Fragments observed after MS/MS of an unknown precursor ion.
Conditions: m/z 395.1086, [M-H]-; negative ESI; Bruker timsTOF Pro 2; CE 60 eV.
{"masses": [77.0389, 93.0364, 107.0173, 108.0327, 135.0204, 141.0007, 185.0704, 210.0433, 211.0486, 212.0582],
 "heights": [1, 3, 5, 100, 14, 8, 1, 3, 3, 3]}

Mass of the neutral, [M-H]- basis: 395.1086 + 1.0073 = 396.1159 Da
Elemental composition C21H20N2O4S (+3.8 ppm, RDBE 13), picked from 183 formulas within 10 ppm.
Going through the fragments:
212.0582 C12H8N2O2-, loss of C9H11O2S
141.0007 C6H5O2S-, loss of C15H14N2O2
135.0204 C6H3N2O2-, loss of C15H16O2S
108.0327 C5H4N2O-, loss of C16H15O3S
107.0173 C3H7O2S-, loss of C18H12N2O2
Interpreted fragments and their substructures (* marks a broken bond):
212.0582 *C(=O)Nc1ccc(Oc2ccccc2)cn1
141.0007 *c1ccccc1S(*)(=O)=O
135.0204 *Oc1ccc(NC(*)=O)nc1
108.0327 *Nc1ccc(O*)cn1
The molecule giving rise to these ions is CC(C)S(=O)(=O)c1ccccc1C(=O)Nc1ccc(Oc2ccccc2)cn1 (C21H20N2O4S).
